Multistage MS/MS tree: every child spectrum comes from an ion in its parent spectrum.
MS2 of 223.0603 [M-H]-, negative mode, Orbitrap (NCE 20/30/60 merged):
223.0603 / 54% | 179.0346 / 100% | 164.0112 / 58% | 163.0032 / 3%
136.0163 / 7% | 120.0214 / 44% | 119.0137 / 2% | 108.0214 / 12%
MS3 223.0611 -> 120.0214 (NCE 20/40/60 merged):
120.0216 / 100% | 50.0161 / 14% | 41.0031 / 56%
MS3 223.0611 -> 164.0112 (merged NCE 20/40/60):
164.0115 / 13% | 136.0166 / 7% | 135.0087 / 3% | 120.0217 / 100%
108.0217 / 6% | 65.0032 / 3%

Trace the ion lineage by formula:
C11H11O5- -(C4H7O3)-> C7H4O2-
C11H11O5- -(C3H7O)-> C8H4O4-
FORMULA	C11H12O5
SMILES	COc1cc(O)c2c(c1)C(O)C(C)OC2=O
